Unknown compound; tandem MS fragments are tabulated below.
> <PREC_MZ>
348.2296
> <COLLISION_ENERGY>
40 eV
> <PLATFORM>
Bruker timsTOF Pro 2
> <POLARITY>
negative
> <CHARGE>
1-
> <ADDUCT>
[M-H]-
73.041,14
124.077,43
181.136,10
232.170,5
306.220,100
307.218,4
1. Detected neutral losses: C2H2O (ketene) to 306.220
2. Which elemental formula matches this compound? C19H31N3O3
3. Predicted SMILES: CC(=O)NCC(=O)NCC1CCC(CNC(=O)C2CC23CCC3)CC1
